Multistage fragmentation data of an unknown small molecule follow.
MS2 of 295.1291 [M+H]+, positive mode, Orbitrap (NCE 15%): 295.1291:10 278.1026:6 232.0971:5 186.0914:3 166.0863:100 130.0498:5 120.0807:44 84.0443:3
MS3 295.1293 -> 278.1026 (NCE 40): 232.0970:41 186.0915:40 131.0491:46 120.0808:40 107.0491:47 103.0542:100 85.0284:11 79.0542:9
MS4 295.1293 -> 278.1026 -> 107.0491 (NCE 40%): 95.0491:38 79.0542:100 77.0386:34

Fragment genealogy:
C14H19N2O5+ -(H3N)-> C14H16NO5+
Formula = C14H18N2O5
Name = H-gamma-glu-phe-oh
Smiles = NC(CCC(=O)NC(Cc1ccccc1)C(=O)O)C(=O)O
Reported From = Allium sativum, Allium cepa
